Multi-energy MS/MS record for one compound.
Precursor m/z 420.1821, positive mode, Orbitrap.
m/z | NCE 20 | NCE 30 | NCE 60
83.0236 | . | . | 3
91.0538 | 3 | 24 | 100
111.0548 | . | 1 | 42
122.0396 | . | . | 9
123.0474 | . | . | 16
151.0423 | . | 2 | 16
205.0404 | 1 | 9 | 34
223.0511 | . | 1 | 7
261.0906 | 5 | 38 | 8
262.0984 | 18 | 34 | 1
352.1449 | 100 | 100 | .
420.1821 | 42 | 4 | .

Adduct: [M+H]+
Formula: C23H22FN5O2
Smiles: O=C(NCCCn1ccnc1)c1nn(-c2ccc(F)cc2)cc1OCc1ccccc1
